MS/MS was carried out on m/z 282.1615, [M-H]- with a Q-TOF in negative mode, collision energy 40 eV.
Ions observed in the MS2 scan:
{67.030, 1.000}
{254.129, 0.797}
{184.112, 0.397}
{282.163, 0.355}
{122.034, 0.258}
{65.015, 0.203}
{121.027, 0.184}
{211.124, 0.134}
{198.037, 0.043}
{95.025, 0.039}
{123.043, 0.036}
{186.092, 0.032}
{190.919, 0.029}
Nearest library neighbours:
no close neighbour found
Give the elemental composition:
C17H21N3O
How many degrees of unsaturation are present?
9
Functional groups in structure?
amide; benzene ring; pyrazole
Structural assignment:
c1(C)ccc(C2(CNC(=O)c3cc[nH]n3)CCC2)cc1C
